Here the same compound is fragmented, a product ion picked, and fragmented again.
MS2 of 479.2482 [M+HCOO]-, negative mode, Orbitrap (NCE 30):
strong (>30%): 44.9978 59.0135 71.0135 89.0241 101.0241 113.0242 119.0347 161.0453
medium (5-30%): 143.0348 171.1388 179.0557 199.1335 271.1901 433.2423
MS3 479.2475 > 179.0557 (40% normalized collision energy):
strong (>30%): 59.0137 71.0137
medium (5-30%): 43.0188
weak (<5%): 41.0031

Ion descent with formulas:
C22H39O11- -(C16H28O5)-> C6H11O6-
Question: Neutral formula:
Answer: C21H38O9
Question: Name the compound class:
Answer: Lipids and lipid-like molecules > Prenol lipids
Question: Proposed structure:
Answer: CC(C)CCC1(O)C(=O)C(C)(C)C(OC2OC(CO)C(O)C(O)C2O)C(C)(C)C1O
